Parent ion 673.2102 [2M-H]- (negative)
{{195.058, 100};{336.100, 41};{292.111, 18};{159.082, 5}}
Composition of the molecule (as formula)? C17H20ClNO4. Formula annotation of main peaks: 336.100 C17H19ClNO4-, 292.111 C16H19ClNO2-, 195.058 C11H12ClO-, 159.082 C11H11O-. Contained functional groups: carboxylic acid; amide; benzene ring; pyrrolidine; aryl chloride. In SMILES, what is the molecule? O=C(O)C1CCN(C(=O)C2(c3ccc(Cl)cc3)CCOCC2)C1. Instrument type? Bruker timsTOF Pro 2. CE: 60 eV. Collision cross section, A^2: 248.8.
